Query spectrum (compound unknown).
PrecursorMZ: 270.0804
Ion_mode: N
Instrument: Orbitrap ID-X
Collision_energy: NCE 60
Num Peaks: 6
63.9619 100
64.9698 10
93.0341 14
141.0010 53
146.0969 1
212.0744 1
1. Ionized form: [M-H]-
2. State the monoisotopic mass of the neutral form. 271.0878
3. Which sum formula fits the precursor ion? C12H16NO4S-
4. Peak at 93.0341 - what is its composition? C6H5O-
5. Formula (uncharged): C12H17NO4S
6. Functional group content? carboxylic acid; sulfonamide; benzene ring
7. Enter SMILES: CC(C)CN(CC(=O)O)S(=O)(=O)c1ccccc1
